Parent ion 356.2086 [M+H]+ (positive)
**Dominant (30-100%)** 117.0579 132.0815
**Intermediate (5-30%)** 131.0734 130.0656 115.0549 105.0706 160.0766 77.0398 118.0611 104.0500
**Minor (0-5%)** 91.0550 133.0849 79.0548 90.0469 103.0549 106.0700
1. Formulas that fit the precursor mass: C19H25N5O2 (+1.4 ppm), C11H30ClN9S (-5.7 ppm), C17H35Cl2NO2 (-8.9 ppm); 34 CHNOPSFCl formulas within 10 ppm
2. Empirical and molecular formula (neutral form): C19H25N5O2
3. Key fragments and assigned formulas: 132.0815 C9H10N+; 131.0734 C9H9N+; 117.0579 C8H7N+
4. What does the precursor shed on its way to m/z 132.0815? C10H16N4O2
5. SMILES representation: n1c(C)n[nH]c1C1CCOC1CN(C)C(=O)c1ccc(C2CC2)nc1C
6. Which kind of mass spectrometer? Bruker timsTOF Pro 2
7. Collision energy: 60 eV
8. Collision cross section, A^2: 192.4
